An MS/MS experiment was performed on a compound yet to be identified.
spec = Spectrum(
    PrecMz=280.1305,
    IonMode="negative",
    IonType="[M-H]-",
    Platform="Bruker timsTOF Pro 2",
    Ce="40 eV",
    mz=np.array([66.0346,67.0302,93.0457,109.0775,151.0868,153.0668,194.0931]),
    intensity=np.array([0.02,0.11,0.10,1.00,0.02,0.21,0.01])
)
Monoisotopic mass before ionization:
281.1376
Elemental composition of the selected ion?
C13H18N3O4-
Propose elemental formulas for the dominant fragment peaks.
109.0775 C6H9N2-; 93.0457 C5H5N2-; 67.0302 C3H3N2-
Ion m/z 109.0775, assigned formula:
C6H9N2-
Assign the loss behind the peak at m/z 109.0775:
C7H9NO4
Formula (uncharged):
C13H19N3O4
Count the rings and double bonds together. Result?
6
Which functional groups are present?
carboxylic acid; amide; morpholine; pyrazole
Translate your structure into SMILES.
CC(C)n1ccc(C(=O)N2CCOC(CC(=O)O)C2)n1
